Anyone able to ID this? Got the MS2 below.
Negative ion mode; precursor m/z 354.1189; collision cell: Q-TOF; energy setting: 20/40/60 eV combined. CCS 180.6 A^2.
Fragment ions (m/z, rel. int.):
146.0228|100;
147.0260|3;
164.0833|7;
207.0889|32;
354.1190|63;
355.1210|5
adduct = [M-H]-
formula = C15H16F3N5O2
smiles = n12nc(COC)nc1CCC(NC(=O)c1cccnc1C(F)(F)F)C2
